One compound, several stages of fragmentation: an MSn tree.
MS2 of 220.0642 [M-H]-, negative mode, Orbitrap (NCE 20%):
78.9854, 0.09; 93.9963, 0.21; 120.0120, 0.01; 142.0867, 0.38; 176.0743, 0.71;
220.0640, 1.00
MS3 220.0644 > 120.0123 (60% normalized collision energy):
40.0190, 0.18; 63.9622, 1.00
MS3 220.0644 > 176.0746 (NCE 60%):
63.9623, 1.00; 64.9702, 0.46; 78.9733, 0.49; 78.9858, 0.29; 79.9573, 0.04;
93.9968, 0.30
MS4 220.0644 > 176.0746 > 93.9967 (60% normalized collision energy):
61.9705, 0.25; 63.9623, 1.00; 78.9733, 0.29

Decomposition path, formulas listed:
C8H14NO4S- -(C5H8O2)-> C3H6NO2S-
C8H14NO4S- -(CO2)-> C7H14NO2S- -(C6H10)-> CH4NO2S-
Formula	C8H15NO4S
Smiles	CS(=O)(=O)N1CCC(CC(=O)O)CC1
